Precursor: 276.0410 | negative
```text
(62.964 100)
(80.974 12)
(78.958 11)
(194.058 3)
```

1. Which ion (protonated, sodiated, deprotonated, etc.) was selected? [M-H]-
2. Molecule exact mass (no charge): 277.0480
3. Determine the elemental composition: C6H17NO7P2
4. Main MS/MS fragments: 80.974 H2O3P-, 78.958 O3P-, 62.964 O2P-
5. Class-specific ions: 78.958 = metaphosphate
6. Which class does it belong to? Organic phosphonic acids and derivatives / Bisphosphonates
7. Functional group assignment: alcohol; primary amine
8. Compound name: Neridronic acid
9. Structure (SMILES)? NCCCCCC(O)(P(=O)(O)O)P(=O)(O)O
10. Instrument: Orbitrap ID-X
11. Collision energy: 60% (normalized)
